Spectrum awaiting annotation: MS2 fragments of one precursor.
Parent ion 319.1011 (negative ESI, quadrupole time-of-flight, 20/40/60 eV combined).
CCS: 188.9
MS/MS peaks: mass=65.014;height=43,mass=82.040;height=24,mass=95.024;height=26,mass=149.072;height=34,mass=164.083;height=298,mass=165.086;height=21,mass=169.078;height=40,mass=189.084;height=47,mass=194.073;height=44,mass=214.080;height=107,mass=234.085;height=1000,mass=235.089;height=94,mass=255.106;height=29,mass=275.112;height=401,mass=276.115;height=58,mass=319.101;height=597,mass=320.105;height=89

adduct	[M-H]-
formula	C12H15F3N4O3
smiles	O=C(O)c1cc(NC(=O)C2CCCN(CC(F)(F)F)C2)n[nH]1
name	3-[1-(2,2,2-trifluoroethyl)piperidine-3-amido]-1H-pyrazole-5-carboxylic acid
